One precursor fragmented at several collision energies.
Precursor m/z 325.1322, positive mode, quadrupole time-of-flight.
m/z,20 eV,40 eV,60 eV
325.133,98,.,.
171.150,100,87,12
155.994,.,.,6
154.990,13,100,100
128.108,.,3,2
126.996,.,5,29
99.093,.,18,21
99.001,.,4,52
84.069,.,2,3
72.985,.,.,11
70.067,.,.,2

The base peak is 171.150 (C9H19N2O+) when the collision energy is low and 154.990 (C7H4ClO2+) when it is high.
ADDUCT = [M+H]+
FRAGMENTS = 171.150 C9H19N2O+, 154.990 C7H4ClO2+, 126.996 C6H4ClO+, 99.093 C5H11N2+, 99.001 C5H4Cl+
FORMULA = C16H21ClN2O3
SMILES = O=C(c1ccc(Cl)cc1O)N1CCN(CC2CCOC2)CC1
